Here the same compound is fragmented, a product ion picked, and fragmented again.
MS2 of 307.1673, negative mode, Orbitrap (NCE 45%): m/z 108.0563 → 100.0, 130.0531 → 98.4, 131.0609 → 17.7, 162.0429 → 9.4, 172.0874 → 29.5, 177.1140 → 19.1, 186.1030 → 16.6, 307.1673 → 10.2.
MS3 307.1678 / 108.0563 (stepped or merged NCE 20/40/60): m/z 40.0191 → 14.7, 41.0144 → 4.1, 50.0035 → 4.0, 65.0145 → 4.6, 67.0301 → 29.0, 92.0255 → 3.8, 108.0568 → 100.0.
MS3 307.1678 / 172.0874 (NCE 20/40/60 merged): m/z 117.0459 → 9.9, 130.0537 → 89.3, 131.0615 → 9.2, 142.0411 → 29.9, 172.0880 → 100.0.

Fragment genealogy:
C17H19N6-, minus C12H13N3 gives C5H6N3-
C17H19N6-, minus C7H9N3 gives C10H10N3-
Ionization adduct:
[M-H]-
Formula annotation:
C17H20N6
Write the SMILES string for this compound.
Cc1nccc(N2CCN(Cc3nc4ccccc4[nH]3)CC2)n1
